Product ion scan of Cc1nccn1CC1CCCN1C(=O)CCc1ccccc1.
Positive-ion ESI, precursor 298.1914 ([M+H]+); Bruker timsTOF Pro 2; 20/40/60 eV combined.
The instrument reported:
{"mz_values": [298.192,216.140,105.070,91.054,84.081], "intensity_values": [13,100,6,14,12], "label": ["C18H24N3O+","C14H18NO+","C8H9+","C7H7+","C5H10N+"]}
Ion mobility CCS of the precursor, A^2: 162.7
